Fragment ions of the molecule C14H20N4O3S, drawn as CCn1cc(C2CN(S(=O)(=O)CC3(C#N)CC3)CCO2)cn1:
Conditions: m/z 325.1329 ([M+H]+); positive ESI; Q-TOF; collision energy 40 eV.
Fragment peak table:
**M, 5-30%** 80.0504 [C5H6N+]; 121.0765 [C7H9N2+]; 137.1087 [C8H13N2+]; 110.0850 [C6H10N2+]; 137.0952; 150.1079; 180.1127 [C9H14N3O+]
**S, above 30% of base peak** 150.1026 [C8H12N3+]; 125.0711 [C6H9N2O+]; 181.1215; 123.0921 [C7H11N2+]; 109.0768 [C6H9N2+]
